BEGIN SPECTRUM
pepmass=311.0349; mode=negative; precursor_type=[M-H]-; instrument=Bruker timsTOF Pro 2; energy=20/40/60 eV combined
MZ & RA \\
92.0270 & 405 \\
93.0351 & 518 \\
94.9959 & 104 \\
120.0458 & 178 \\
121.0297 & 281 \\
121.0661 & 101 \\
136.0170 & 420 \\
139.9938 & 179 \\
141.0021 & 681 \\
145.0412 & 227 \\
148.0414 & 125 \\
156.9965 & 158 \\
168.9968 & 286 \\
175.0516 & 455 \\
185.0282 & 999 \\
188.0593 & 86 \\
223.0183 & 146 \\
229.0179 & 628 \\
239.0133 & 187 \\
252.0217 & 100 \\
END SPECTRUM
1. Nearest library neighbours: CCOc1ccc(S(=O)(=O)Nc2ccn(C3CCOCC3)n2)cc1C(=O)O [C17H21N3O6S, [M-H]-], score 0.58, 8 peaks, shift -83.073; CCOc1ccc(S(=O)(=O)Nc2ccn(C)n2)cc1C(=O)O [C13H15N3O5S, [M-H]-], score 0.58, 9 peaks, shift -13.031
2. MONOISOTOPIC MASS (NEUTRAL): 312.0416
3. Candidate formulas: C12H12N2O6S (+1.8 ppm), C11H14ClFO7 (+3.1 ppm), C15H17ClOS2 (+4.0 ppm), C8H5F5N6O2 (+8.9 ppm), C10H7ClF2N8 (-9.1 ppm); 88 CHNOPSFCl formulas within 10 ppm
4. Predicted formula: C12H12N2O6S
5. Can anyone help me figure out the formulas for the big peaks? 239.0133 C9H7N2O4S-, 229.0179 C9H9O5S-, 185.0282 C8H9O3S-, 168.9968 C7H5O3S-, 141.0021 C6H5O2S-, 121.0297 C7H5O2-, 93.0351 C6H5O-, 92.0270 C6H4O-
6. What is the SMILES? CCOc1ccc(S(=O)(=O)Nc2cnoc2)cc1C(=O)O
